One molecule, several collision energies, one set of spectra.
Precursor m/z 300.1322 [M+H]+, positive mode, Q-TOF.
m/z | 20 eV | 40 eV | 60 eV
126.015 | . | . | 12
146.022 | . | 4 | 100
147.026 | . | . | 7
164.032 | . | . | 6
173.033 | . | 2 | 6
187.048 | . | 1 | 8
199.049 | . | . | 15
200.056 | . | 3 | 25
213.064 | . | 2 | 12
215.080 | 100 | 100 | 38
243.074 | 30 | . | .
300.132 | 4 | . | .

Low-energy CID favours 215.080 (C10H10F3N2+), whereas high-energy CID favours 146.022 (C6H3F3N+).
- Fragment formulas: 243.074 C11H10F3N2O+; 215.080 C10H10F3N2+; 213.064 C10H8F3N2+; 200.056 C9H7F3N2+; 199.049 C9H6F3N2+; 146.022 C6H3F3N+; 126.015 C6H2F2N+
- What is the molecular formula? C14H16F3N3O
- Connectivity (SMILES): C1(C(=O)NC2CC2)CCCN1c1ccc(C(F)(F)F)cn1
- Identify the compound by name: N-cyclopropyl-1-[5-(trifluoromethyl)pyridin-2-yl]pyrrolidine-2-carboxamide
